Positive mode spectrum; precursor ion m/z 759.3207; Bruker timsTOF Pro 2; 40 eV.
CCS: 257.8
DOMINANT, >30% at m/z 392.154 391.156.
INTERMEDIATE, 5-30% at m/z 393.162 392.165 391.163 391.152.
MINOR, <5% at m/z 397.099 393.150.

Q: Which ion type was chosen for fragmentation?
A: [2M+Na]+
Q: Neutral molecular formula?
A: C20H24N4OS
